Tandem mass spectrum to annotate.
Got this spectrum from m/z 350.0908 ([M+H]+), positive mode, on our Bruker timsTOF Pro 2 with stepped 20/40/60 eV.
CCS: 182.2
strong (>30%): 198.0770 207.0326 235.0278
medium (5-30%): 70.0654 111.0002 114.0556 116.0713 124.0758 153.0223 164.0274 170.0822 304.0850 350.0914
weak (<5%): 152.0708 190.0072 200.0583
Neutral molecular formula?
C16H16ClN3O4
Structural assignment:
O=C(O)C1CCCN1C(=O)CCc1nc(-c2ccc(Cl)cc2)no1
